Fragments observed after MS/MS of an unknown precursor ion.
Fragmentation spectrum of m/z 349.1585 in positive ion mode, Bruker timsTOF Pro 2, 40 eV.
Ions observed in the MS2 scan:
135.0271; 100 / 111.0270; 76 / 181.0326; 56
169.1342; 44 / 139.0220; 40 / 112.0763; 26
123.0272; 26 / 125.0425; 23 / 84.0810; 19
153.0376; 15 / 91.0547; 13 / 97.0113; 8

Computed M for [M+H]+: 349.1585 - 1.0073 = 348.1512
Mass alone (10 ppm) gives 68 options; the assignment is C18H24N2O3S, error +1.3 ppm, RDBE 8.
Fragment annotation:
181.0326 C9H9O2S+, loss of C9H16N2O
169.1342 C9H17N2O+, loss of C9H8O2S
139.0220 C7H7OS+, loss of C11H18N2O2
135.0271 C8H7S+, loss of C10H18N2O3
123.0272 C7H7S+, loss of C11H18N2O3
112.0763 C6H10NO+, loss of C12H15NO2S
111.0270 C6H7S+, loss of C12H18N2O3
Annotated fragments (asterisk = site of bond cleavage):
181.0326 *C(=O)CC1OCCc2ccsc21
169.1342 *N1CCCC(C(=O)NC2CC2)C1
139.0220 *C1OCCc2ccsc21
111.0270 *CCc1ccsc1*
Hence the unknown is O=C(NC1CC1)C1CCCN(C(=O)CC2OCCc3ccsc32)C1, corresponding to C18H24N2O3S.
Other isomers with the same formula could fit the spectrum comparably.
